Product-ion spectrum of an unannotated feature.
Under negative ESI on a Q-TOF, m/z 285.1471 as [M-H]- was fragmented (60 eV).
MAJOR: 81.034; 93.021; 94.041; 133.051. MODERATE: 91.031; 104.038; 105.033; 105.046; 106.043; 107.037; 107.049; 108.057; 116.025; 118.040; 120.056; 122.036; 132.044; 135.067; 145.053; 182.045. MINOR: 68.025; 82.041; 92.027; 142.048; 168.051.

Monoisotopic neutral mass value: 286.1542. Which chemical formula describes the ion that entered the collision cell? C14H17N6O-. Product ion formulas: 133.051 C6H5N4-; 94.041 C4H4N3-; 93.021 C3HN4-; 91.031 C5H3N2-; 81.034 C5H5O-. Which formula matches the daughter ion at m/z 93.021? C3HN4-. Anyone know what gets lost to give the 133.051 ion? C8H12N2O. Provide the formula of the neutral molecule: C14H18N6O. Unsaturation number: 9. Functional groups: methoxy; tertiary amine; nitrile; pyrrolidine. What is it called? 4-{[(2S,4R)-4-methoxy-2-(1H-1,2,4-triazol-5-yl)pyrrolidin-1-yl]methyl}-1-methyl-1H-pyrrole-2-carbonitrile. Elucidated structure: COC1CC(c2ncn[nH]2)N(Cc2cc(C#N)n(C)c2)C1.
